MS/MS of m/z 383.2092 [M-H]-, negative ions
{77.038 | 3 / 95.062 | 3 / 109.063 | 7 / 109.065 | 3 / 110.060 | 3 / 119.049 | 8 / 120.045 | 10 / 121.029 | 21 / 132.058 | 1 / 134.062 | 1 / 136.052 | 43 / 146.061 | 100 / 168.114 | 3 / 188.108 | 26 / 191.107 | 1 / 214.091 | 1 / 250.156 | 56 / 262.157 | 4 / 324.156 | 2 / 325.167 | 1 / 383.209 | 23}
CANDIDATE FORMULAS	C12H30FN8O3P (+0.6 ppm), C21H28N4O3 (+0.9 ppm), C21H31ClF2N2 (+5.4 ppm), C18H38ClO4P (-8.2 ppm); 57 CHNOPSFCl formulas within 10 ppm
FORMULA	C21H28N4O3
FRAGMENTS	250.156 C13H20N3O2-, 146.061 C9H8NO-, 136.052 C6H6N3O-
SMILES	COCCn1nc(C)c(NC(=O)C2CCCN(C(=O)c3ccccc3)C2)c1C
NAME	1-benzoyl-N-[1-(2-methoxyethyl)-3,5-dimethyl-1H-pyrazol-4-yl]piperidine-3-carboxamide
INSTRUMENT	Bruker timsTOF Pro 2
COLLISION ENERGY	40 eV
CCS	199.4
